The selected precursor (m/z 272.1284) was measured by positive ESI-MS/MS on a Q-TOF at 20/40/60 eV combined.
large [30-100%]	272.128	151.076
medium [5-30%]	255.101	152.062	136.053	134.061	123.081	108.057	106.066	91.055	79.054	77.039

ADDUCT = [M+H]+
FORMULA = C16H17NO3
SMILES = COc1cc(C)ccc1OCc1ccc(C(N)=O)cc1
